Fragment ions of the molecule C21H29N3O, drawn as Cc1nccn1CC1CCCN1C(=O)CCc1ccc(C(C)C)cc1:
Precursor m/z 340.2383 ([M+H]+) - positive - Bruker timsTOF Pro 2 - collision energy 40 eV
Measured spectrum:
DOMINANT	133.1017 258.1862
INTERMEDIATE	84.0813 105.0705
